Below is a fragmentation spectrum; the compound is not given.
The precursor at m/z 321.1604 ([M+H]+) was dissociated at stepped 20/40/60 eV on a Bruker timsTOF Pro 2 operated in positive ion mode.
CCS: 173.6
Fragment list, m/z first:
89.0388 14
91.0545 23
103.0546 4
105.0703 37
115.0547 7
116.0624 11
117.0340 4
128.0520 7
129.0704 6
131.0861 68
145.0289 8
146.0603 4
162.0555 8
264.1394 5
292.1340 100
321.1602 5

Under [M+H]+, neutral M equals 321.1604 - 1.0073 = 320.1531 Da.
Even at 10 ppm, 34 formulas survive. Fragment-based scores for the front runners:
C13H20N8S -0.1 ppm, 88%
C11H22FN6O2P +1.7 ppm, 89%
C20H20N2O2 +2.0 ppm, 98%
C10H18F2N8O2 +3.3 ppm, 88%
C15H21ClN6 +4.7 ppm, 89%
Record: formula C20H20N2O2; mass accuracy +2.0 ppm; RDBE 12; chosen by fragment support.
Explaining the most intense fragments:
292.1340 C19H18NO2+, loss of CH3N
131.0861 C10H11+, loss of C10H10N2O2
105.0703 C8H9+, loss of C12H12N2O2
91.0545 C7H7+, loss of C13H14N2O2; benzyl/tropylium
89.0388 C7H5+, loss of C13H16N2O2
Possible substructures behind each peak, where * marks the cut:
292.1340 *C(=O)c1ccccc1C(*)C(=O)N1CCCc2ccccc2C1
131.0861 *CCCc1ccccc1C*
Pretty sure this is c1cccc2c1C(C(=O)N1CCCc3ccccc3C1)CNC2=O - formula checks out as C20H20N2O2.
Exact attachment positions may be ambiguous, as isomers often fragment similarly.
